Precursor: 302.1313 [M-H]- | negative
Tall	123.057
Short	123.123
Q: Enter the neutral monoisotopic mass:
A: 303.1383
Q: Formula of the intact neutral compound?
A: C16H18FN3O2
Q: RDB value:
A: 9
Q: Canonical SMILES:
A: Cc1ccc(NC(=O)CCn2cnc(C)c(C)c2=O)cc1F
Q: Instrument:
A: Bruker timsTOF Pro 2
Q: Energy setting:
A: 40 eV
Q: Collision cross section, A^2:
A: 176.9
